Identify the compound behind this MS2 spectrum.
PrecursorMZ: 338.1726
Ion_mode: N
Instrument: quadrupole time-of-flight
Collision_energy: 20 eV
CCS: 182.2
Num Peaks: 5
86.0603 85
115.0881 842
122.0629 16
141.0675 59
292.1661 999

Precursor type [M+HCOO]-; M(neutral) = 338.1726 - 44.9982 = 293.1744 Da.
Formula: C15H23N3O3, +1.6 ppm, RDBE 6 (one of 14 candidates at 10 ppm).
Fragment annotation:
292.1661 C15H22N3O3-, loss of formic acid from the adduct (CH2O2)
141.0675 C6H9N2O2-, loss of C10H15NO3
115.0881 C5H11N2O-, loss of C11H13NO4
86.0603 C4H8NO-, loss of C12H16N2O4
Cleavage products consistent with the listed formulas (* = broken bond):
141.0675 *C(=O)NCC(C)(C)C(N)=O
115.0881 *NCC(C)(C)C(N)=O
86.0603 *C(C)(C)C(N)=O
So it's CCOc1ccccc1CNC(=O)NCC(C)(C)C(N)=O, which fits C15H23N3O3.
